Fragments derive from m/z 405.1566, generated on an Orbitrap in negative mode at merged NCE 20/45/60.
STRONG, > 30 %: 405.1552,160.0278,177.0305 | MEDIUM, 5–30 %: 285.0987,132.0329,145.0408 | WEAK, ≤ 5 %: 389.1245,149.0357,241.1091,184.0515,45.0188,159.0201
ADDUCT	[M-H]-
PRECURSOR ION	C22H21N4O4-
FRAGMENTS	389.1245 C21H17N4O4-, 285.0987 C14H13N4O3-, 241.1091 C13H13N4O-, 184.0515 C10H6N3O-, 160.0278 C8H4N2O2-, 145.0408 C8H5N2O-, 132.0329 C7H4N2O-
FORMULA	C22H22N4O4
RDBE	14
SMILES	c1cccc(C(=O)N2CCN(C(=O)C(=O)c3c[nH]c4nccc(OC)c34)C(C)C2)c1
